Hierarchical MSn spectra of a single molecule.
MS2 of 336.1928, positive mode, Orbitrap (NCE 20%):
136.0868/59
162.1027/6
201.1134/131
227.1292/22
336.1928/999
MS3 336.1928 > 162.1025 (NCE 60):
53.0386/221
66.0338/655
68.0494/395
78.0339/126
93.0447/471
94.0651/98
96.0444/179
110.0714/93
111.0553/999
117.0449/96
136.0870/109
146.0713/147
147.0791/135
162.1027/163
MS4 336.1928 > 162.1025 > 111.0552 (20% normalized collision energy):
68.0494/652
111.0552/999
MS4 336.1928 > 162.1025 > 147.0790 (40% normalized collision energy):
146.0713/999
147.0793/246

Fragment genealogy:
C18H22N7+ -(C9H10N4)-> C9H12N3+ -(CH3)-> C8H9N3+
ADDUCT: [M+H]+
FORMULA: C18H21N7
SMILES: Cc1ccnc(N2CCN(c3nccn4nc(C5CC5)cc34)CC2)n1
